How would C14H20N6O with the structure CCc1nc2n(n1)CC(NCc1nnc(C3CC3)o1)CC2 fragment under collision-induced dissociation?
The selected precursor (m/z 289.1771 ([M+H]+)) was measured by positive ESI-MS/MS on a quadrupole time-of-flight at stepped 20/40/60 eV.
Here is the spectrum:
# major [30-100%]
150.1031 / 179.1297 / 289.1780
# moderate [5-30%]
68.0497 / 111.0557 / 124.0875 / 148.0872
# minor [0-5%]
82.0655 / 83.0604 / 95.0606 / 98.0715 / 204.1250
CCS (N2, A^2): 166.1
